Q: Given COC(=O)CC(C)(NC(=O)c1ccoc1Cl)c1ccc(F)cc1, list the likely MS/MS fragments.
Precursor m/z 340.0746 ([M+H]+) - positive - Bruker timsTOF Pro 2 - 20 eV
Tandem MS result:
146.001 (100), 195.084 (11), 176.119 (6), 128.975 (4), 177.092 (3)
